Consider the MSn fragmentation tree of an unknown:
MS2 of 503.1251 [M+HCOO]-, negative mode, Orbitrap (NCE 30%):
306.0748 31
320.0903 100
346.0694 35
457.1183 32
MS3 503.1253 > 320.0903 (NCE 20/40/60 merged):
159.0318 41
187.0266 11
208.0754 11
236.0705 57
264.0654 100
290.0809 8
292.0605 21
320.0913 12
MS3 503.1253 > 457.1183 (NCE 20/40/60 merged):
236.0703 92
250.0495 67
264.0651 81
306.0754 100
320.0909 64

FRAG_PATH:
C27H20FN2O7- -(CH2O2)-> C26H18FN2O5-
Question: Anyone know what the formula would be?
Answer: C26H19FN2O5
Question: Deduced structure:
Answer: O=C(Cn1cc(C(=O)c2ccccc2)c(=O)c2cc3c(cc21)OCCO3)Nc1ccc(F)cc1
